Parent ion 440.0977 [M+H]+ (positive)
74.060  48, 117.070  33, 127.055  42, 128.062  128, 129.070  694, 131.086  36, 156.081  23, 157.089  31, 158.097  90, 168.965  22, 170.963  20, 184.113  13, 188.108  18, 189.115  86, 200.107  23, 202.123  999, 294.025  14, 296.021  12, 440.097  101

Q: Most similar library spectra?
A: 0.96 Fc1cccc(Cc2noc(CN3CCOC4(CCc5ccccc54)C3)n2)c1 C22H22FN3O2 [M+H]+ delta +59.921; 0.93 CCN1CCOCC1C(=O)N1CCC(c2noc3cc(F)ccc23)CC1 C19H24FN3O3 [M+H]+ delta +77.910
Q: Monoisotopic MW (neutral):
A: 439.0895
Q: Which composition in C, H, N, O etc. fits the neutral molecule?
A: C22H22BrN3O2
Q: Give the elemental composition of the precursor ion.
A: C22H23BrN3O2+
Q: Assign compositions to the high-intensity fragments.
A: 202.123 C13H16NO+, 189.115 C12H15NO+, 158.097 C11H12N+, 129.070 C10H9+, 128.062 C10H8+
Q: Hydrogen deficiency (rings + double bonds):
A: 13
Q: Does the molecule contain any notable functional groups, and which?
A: tertiary amine, benzene ring, morpholine, aryl bromide
Q: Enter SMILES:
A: Brc1cccc(Cc2noc(CN3CCOC4(CCc5ccccc54)C3)n2)c1
Q: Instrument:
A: Bruker timsTOF Pro 2
Q: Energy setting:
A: 20/40/60 eV combined
Q: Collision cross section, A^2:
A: 192.7
